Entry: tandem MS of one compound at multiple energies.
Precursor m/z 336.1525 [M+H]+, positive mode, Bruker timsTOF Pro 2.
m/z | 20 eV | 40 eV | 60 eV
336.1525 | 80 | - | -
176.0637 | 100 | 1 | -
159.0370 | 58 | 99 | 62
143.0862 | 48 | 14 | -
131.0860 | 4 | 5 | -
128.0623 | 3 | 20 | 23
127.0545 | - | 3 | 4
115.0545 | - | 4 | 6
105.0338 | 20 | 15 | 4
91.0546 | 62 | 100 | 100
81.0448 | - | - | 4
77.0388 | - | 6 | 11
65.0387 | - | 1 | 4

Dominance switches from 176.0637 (C6H8F2N3O+) to 91.0546 (C7H7+) across the collision energy range.
Q: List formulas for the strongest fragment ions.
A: 176.0637 C6H8F2N3O+; 159.0370 C6H5F2N2O+; 128.0623 C5H7FN3+; 91.0546 C7H7+; 77.0388 C6H5+
Q: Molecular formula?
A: C17H19F2N3O2
Q: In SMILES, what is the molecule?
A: c1(C2(CO)CC(NC(=O)c3cc(C(F)F)n(C)n3)C2)ccccc1
